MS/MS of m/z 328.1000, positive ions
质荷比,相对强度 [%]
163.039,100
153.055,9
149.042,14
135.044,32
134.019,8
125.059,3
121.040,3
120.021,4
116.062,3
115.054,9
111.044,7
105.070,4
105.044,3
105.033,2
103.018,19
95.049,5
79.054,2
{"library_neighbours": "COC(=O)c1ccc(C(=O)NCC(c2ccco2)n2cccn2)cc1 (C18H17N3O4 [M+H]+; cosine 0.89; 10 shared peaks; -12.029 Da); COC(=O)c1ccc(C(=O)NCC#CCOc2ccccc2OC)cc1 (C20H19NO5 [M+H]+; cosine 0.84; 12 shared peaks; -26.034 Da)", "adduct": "[M+H-H2O]+", "neutral_mass": "345.1035", "formula": "C18H19NO4S", "diagnostic_ions": "105.033 = benzoyl", "smiles": "COC(=O)c1ccc(C(=O)NCC2(O)CCCc3sccc32)cc1", "instrument": "Orbitrap ID-X", "collision_energy": "60% (normalized)"}
